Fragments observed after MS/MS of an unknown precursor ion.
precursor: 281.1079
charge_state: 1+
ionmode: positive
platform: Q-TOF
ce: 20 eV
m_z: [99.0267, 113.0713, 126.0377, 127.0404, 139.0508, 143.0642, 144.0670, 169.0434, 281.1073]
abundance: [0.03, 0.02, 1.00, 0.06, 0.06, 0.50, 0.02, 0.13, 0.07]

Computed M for [M+H]+: 281.1079 - 1.0073 = 280.1006
Within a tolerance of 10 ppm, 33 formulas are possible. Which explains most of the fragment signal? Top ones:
C9H17FN4O3S +0.3 ppm, 96%
C10H21N2O3PS -1.5 ppm, 96%
C12H16N4O2S +4.4 ppm, 96%
C9H20N4O2S2 -7.7 ppm, 85%
Fragment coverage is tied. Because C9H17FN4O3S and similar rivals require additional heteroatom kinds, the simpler C12H16N4O2S is chosen (+4.4 ppm; RDBE 7).
Taking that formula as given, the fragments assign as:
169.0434 C7H9N2OS+, loss of C5H8N2O
143.0642 C6H11N2S+, loss of C6H6N2O2
139.0508 C6H7N2O2+, loss of C6H10N2S
126.0377 C6H8NS+, loss of C6H9N3O2
Bond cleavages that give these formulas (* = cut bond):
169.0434 *C(=O)NCc1ncc(CC)s1
143.0642 *NCc1ncc(CC)s1
139.0508 *C(=O)Nc1c(C)noc1C
126.0377 *Cc1ncc(CC)s1
ID: Cc1onc(C)c1NC(=O)NCc1ncc(CC)s1  FORMULA: C12H16N4O2S
